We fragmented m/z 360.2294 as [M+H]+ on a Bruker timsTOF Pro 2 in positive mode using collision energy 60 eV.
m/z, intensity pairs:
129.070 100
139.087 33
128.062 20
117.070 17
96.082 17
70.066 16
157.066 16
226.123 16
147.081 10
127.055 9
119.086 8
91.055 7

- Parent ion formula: C20H30N3O3+
- Fragment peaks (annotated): 226.123 C15H16NO+; 157.066 C11H9O+; 139.087 C7H11N2O+; 129.070 C10H9+; 128.062 C10H8+; 117.070 C9H9+; 96.082 C6H10N+; 70.066 C4H8N+
- What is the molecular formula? C20H29N3O3
- Index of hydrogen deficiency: 8
- Detected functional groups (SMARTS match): amide, alcohol, tertiary amine, benzene ring, piperidine
- Structural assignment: CN(C)C(=O)CN1CCC(NC(=O)C2(O)CCc3ccccc3C2)CC1
